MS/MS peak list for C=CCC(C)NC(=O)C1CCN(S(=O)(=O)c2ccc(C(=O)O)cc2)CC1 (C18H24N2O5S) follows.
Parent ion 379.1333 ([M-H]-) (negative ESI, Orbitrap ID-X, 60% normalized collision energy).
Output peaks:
over 30%: 92.050 [C6H6N-] 141.001 [C6H5O2S-] 156.012 [C6H6NO2S-]. 5 to 30%: 63.962 [O2S-]. up to 5%: 79.981 [H2NO2S-] 93.034 [C6H5O-].
